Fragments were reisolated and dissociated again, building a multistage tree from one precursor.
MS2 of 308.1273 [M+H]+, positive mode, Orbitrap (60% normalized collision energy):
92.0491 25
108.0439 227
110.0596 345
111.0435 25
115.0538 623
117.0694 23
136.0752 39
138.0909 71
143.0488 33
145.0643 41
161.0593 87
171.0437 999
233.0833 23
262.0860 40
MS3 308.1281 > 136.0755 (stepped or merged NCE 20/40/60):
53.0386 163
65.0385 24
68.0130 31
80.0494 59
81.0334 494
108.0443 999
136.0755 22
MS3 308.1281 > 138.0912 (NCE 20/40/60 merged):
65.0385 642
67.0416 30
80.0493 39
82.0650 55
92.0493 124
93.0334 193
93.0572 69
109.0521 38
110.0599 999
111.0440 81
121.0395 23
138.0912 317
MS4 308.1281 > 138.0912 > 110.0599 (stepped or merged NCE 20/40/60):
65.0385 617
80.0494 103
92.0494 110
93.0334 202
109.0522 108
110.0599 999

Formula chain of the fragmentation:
C19H18NO3+ -(C11H8O2)-> C8H10NO+
C19H18NO3+ -(C11H6O2)-> C8H12NO+ -(C2H4)-> C6H8NO+
Neutral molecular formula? C19H17NO3. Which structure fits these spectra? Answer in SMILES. c1cc(OCC)ccc1NC(=O)c1cc2ccccc2cc1O.
